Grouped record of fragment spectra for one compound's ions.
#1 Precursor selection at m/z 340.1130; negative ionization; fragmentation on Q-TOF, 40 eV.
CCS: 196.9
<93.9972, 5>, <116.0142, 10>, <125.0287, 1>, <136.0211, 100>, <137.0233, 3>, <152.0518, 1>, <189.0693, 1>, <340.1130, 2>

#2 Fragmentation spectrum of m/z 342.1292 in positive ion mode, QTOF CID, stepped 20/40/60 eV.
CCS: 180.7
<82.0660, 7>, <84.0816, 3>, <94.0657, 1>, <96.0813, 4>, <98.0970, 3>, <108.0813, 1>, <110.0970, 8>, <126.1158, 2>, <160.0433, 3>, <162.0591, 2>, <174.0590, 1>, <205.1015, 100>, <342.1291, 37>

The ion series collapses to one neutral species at 341.1203 from 340.1130 as [M-H]-, 341.1219 from 342.1292 as [M+H]+.
- Formula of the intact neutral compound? C15H20FN3O3S
- Major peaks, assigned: from the [M-H]- precursor, 136.0211 C7H3FNO-, 116.0142 C7H2NO-, 93.9972 CH4NO2S-
- Compound: N-({1-[(6-fluoro-1,3-benzoxazol-2-yl)methyl]piperidin-4-yl}methyl)methanesulfonamide
- Which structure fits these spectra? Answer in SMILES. CS(=O)(=O)NCC1CCN(Cc2nc3ccc(F)cc3o2)CC1
